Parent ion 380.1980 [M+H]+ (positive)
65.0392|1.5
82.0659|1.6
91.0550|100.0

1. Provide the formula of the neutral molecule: C22H25N3O3
2. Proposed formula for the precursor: C22H26N3O3+
3. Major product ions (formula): 91.0550 C7H7+
4. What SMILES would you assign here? CN1C(=O)COc2ccc(NC(=O)C3CCN(Cc4ccccc4)CC3)cc21
5. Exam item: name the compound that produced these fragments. 1-benzyl-N-(4-methyl-3-oxo-3,4-dihydro-2H-1,4-benzoxazin-6-yl)piperidine-4-carboxamide
6. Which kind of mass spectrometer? Bruker timsTOF Pro 2
7. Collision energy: 60 eV
